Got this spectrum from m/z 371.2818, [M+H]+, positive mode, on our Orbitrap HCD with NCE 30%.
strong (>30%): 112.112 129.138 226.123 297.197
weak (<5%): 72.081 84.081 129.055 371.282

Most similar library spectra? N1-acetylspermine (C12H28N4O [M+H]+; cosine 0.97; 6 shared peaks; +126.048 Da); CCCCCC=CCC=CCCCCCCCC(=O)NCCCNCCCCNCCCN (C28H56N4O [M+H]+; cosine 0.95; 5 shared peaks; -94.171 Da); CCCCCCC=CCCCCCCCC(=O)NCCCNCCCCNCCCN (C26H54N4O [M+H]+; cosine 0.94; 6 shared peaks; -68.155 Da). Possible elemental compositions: C21H39ClN2O (-1.5 ppm), C14H36ClFN8 (+2.6 ppm), C22H34N4O (+3.4 ppm), C22H42S2 (+4.7 ppm); 9 CHNOPSFCl formulas within 5 ppm. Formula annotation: C22H34N4O. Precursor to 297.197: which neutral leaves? C3H10N2. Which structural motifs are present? amide; primary amine; secondary amine; benzene ring. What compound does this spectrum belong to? Naspm. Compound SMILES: O=C(Cc1cccc2ccccc12)NCCCNCCCCNCCCN.
